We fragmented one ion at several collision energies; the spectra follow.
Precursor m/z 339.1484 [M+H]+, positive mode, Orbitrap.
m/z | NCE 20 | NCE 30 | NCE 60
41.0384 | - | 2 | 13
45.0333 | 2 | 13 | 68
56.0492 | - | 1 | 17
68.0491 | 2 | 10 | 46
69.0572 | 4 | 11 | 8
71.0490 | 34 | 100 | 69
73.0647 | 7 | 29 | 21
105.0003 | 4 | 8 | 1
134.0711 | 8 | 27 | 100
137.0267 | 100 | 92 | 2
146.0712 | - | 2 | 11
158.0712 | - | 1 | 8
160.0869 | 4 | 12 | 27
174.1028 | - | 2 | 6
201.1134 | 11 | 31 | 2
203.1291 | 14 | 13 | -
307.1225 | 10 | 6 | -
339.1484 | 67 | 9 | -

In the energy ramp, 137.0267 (C4H9O3S+) starts as the base peak and 134.0711 (C7H8N3+) ends as it.
1. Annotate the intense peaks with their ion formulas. 307.1225 C14H19N4O2S+; 203.1291 C11H15N4+; 201.1134 C11H13N4+; 160.0869 C9H10N3+; 146.0712 C8H8N3+; 137.0267 C4H9O3S+; 134.0711 C7H8N3+; 73.0647 C4H9O+
2. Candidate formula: C15H22N4O3S
3. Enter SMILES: c1(C)ccnc(N2CCN(S(=O)(=O)CCCOC)CC2)c1C#N
